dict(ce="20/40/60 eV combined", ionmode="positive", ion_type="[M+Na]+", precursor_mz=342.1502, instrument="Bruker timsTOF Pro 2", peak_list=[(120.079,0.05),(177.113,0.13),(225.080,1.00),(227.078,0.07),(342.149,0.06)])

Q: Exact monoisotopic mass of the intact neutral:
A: 319.1606
Q: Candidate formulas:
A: C18H25NO2S (+1.2 ppm), C15H26FNO3S (-2.4 ppm), C12H25ClF3N3O (-8.9 ppm); 27 CHNOPSFCl formulas within 10 ppm
Q: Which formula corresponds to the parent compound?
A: C18H25NO2S
Q: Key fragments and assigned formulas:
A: 227.078 C14H13NS+, 225.080 C9H16NNaO2S+, 177.113 C9H16NNaO+, 120.079 C6H11NNa+
Q: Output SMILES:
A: O=S(CC=Cc1ccccc1)C(C)C(=O)NC1CCCCC1
